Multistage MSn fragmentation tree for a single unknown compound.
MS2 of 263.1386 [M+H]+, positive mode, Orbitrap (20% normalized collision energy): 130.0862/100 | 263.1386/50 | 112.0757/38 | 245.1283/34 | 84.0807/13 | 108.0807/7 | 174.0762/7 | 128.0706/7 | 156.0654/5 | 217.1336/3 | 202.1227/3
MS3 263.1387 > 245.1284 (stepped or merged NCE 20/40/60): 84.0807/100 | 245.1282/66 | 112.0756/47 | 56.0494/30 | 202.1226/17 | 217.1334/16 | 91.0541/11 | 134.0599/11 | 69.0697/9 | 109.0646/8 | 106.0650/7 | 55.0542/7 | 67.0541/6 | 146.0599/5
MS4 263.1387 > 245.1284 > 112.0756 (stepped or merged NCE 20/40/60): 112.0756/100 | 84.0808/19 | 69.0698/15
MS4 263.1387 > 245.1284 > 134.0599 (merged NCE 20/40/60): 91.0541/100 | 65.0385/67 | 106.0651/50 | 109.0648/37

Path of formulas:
C14H19N2O3+ -(H2O)-> C14H17N2O2+ -(C8H7NO)-> C6H10NO+
C14H19N2O3+ -(H2O)-> C14H17N2O2+ -(C6H9NO)-> C8H8NO+
FORMULA: C14H18N2O3
SMILES: c1cc(C)cc(NC(=O)N2CCCC(C(=O)O)C2)c1
NAME: 1-[(3-methylphenyl)carbamoyl]piperidine-3-carboxylic acid
